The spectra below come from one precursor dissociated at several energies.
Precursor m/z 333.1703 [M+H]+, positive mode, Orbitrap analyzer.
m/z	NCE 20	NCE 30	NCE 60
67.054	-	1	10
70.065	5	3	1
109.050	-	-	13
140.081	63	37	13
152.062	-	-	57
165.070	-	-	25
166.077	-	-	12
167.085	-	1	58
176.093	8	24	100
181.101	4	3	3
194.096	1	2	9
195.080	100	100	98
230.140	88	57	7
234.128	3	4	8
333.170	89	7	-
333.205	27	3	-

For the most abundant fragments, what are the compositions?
195.080 C14H11O+; 167.085 C13H11+; 166.077 C13H10+; 165.070 C13H9+; 152.062 C12H8+
Proposed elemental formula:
C20H20N4O
Structure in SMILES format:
c1(C)ccc(-c2ccc(C(=O)N3CC(Cn4ccnn4)C3)cc2)cc1
